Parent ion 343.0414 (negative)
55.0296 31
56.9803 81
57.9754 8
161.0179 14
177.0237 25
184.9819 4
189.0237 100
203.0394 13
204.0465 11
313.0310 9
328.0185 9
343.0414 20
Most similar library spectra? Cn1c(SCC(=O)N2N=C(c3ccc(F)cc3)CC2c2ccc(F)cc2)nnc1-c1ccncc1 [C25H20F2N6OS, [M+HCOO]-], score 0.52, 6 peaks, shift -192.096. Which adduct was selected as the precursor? [M-H]-. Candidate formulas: C12H11F2N4O4P (+0.2 ppm), C21H9FO4 (+0.6 ppm), C12H18ClFO6S (-2.9 ppm), C11H15F3N2O3S2 (+3.1 ppm), C16H13ClN4OS (-3.4 ppm); 64 CHNOPSFCl formulas within 5 ppm. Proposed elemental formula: C16H13ClN4OS. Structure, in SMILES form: Cn1c(SCC(=O)c2ccc(Cl)cc2)nnc1-c1cccnc1. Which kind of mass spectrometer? Orbitrap ID-X, MSn scans merged into one pseudo-MS2. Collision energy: merged NCE 20/30/40/60.
